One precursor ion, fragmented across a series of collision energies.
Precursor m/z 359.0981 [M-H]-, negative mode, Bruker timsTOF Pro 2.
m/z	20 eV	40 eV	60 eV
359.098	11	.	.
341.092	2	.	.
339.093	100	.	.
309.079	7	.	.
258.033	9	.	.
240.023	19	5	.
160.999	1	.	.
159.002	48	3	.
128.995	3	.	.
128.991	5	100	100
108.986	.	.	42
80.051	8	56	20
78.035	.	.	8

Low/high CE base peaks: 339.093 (C16H17ClFN2O3-) / 128.991 (C6H3ClF-).
Note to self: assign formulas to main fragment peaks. 339.093 C16H17ClFN2O3-; 240.023 C11H8ClFNO2-; 159.002 C7H5ClFO-; 128.991 C6H3ClF-; 80.051 C5H6N-. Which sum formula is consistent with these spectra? C16H19ClF2N2O3. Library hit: rac-N-[(2R,3S)-2-(4-chloro-3-fluorophenyl)oxolan-3-yl]-3-fluoro-3-(hydroxymethyl)pyrrolidine-1-carboxamide. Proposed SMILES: c1(Cl)ccc(C2OCCC2NC(=O)N2CCC(F)(CO)C2)cc1F.
